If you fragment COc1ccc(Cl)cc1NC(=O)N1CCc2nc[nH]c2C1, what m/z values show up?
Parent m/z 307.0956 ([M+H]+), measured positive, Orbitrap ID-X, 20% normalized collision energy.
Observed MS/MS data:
strong (>30%): 150.0662 [C7H8N3O+] 307.0961 [C14H16ClN4O2+]
medium (5-30%): 95.0603 [C5H7N2+] 107.0603 [C6H7N2+] 124.0869 [C6H10N3+]
weak (<5%): 158.0368 [C7H9ClNO+]
